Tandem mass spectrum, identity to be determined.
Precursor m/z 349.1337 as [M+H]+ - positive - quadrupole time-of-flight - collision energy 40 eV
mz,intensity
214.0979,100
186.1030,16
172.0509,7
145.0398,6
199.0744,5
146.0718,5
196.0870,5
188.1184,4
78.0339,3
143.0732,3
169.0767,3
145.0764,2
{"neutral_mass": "348.1256", "precursor_ion": "C16H21N4O3S+", "formula": "C16H20N4O3S", "rdbe": "9", "smiles": "CC(C)c1c(C(=O)NC2CCS(=O)(=O)C2)cnn1-c1ccccn1"}
